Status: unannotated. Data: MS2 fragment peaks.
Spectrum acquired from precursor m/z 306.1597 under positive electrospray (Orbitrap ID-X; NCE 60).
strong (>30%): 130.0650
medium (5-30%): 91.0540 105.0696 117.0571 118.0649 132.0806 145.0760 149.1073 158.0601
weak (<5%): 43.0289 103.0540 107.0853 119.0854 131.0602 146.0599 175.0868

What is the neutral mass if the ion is [M+H]+? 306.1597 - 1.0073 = 305.1524 Da.
There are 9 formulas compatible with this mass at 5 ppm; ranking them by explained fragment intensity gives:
C19H19N3O -1.3 ppm, 100%
C12H16FN9 +3.8 ppm, 93%
C9H17F2N9O 0.0 ppm, 42%
C14H19F4N3 +3.0 ppm, 39%
Evidence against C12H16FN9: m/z 158.0601 is matched only by C10H8NO+ from C19H19N3O.
Of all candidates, C19H19N3O explains the product ions best (-1.3 ppm, RDBE 12).
The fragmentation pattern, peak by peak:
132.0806 C9H10N+, loss of C10H10N2O
130.0650 C9H8N+, loss of C10H12N2O; indolylmethyl (quinolinium)
118.0649 C8H8N+, loss of C11H12N2O
117.0571 C8H7N+, loss of C11H13N2O
105.0696 C8H9+, loss of C11H11N3O
Likely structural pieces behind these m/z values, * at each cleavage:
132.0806 *N=Cc1ccc(C)cc1C
130.0650 *Cc1c[nH]c2ccccc12
118.0649 *c1c[nH]c2ccccc12
117.0571 *c1c[nH]c2ccccc12
Everything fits N'-(2,4-dimethylbenzylidene)-2-(1H-indol-3-yl)acetohydrazide, C19H19N3O, SMILES Cc1ccc(C=NNC(=O)Cc2c[nH]c3ccccc23)c(C)c1.
